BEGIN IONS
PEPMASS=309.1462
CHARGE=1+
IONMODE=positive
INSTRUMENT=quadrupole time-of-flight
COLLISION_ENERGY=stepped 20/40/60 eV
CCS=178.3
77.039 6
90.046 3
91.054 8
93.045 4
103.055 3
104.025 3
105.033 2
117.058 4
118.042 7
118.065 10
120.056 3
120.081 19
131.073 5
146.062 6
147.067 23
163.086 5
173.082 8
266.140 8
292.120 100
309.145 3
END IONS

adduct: [M+H]+
formula: C16H16N6O
smiles: N#Cc1nccnc1N1CCN(c2ccc(C(N)=O)cc2)CC1
